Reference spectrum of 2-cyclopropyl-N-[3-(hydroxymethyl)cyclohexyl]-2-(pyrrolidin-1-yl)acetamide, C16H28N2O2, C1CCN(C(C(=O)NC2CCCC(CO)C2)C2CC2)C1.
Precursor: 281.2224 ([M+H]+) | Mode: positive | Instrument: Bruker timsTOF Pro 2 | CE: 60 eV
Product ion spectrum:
124.113 (100, C8H14N+), 70.065 (12, C4H8N+), 82.065 (12, C5H8N+), 80.050 (8, C5H6N+), 81.057 (7, C5H7N+), 109.089 (6, C7H11N+), 95.086 (5, C7H11+), 67.054 (4, C5H7+), 108.081 (3, C7H10N+), 122.097 (3, C8H12N+), 94.065 (3, C6H8N+), 93.070 (2, C7H9+)
